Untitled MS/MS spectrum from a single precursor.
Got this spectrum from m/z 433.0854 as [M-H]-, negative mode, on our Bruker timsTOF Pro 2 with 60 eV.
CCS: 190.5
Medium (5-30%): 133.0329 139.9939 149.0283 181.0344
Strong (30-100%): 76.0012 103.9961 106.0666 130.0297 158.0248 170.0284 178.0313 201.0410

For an [M-H]- ion, the uncharged species has mass 433.0854 + 1.0073 = 434.0927 Da.
formula_candidates=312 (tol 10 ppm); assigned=C18H18F4N2O4S; error=+0.8 ppm; rdbe=9
Explained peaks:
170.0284 C7H8NO2S-, loss of C11H9F4NO2
139.9939 C6H4O2S-, loss of C12H13F4N2O2
130.0297 C8H4NO-, loss of C10H13F4NO3S
106.0666 C7H8N-, loss of C11H9F4NO4S
76.0012 C2F2N-, loss of C16H17F2NO4S
The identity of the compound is COc1ccc(CN(C)S(=O)(=O)c2ccc(C(=O)NCC(F)(F)F)cc2)cc1F, formula C18H18F4N2O4S.
